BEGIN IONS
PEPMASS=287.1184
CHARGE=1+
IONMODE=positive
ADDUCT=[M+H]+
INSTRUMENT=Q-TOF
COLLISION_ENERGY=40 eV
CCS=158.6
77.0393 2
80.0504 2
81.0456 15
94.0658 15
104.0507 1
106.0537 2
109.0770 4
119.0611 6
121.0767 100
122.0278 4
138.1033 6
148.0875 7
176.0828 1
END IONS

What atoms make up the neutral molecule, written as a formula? C11H18N4O3S. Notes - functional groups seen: amide; sulfonamide; pyrrolidine; pyrazole. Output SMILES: CCS(=O)(=O)NCC(=O)N1CCCC1c1ccn[nH]1.
